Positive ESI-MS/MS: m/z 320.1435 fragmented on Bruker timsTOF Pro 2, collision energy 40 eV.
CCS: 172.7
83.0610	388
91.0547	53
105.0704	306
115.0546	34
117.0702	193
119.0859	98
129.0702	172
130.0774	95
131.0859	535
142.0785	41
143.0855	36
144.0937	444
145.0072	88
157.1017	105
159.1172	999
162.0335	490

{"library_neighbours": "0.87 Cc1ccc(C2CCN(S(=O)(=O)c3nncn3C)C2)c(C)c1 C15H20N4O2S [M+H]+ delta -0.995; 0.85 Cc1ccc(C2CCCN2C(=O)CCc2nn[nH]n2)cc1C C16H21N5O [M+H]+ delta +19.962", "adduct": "[M+H]+", "candidate_formulas": "C11H24F2NO5P (+0.7 ppm), C10H20F3N3O5 (+2.3 ppm), C16H21N3O2S (+2.4 ppm), C13H25ClF3NS (+4.4 ppm); 43 CHNOPSFCl formulas within 10 ppm", "formula": "C16H21N3O2S", "fragments": "159.1172 C12H15+; 144.0937 C11H12+; 131.0859 C10H11+; 105.0704 C8H9+; 83.0610 C4H7N2+", "groups": "sulfonamide, benzene ring, pyrazole", "smiles": "S(=O)(=O)(c1ccnn1C)N1Cc2cccc(C)c2CC1(C)C", "name": "3,3,5-trimethyl-2-[(1-methyl-1H-pyrazol-5-yl)sulfonyl]-1,2,3,4-tetrahydroisoquinoline"}
